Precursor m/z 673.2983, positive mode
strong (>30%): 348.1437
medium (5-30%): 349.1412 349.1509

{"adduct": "[2M+Na]+", "formula": "C17H19N5O2", "rdbe": "11", "instrument": "Bruker timsTOF Pro 2", "collision_energy": "20 eV", "ccs": "243.3"}
